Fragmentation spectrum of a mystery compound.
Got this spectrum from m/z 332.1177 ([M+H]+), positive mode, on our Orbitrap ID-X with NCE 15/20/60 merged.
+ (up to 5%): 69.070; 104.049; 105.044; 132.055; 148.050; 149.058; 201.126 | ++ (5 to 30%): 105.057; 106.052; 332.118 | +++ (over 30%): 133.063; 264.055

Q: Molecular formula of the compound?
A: C15H17N5O2S
Q: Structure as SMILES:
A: O=S(=O)(Nc1cccc2cn[nH]c12)c1ccnn1CC1CCC1
